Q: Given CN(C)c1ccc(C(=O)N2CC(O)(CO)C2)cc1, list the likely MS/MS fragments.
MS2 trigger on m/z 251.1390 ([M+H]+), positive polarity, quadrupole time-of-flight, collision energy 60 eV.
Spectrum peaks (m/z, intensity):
77.040,100% C6H5+ / 105.058,62% C7H7N+ / 91.055,48% C7H7+ / 104.050,47% C7H6N+
148.076,31% C9H10NO+ / 120.081,21% C8H10N+ / 118.066,20% C8H8N+ / 79.055,17% C6H7+
103.055,13% C8H7+ / 92.050,8% C6H6N+ / 80.049,5% C5H6N+ / 93.058,4% C6H7N+
65.040,4% / 93.071,3% / 79.042,3% C5H5N+ / 94.065,3%
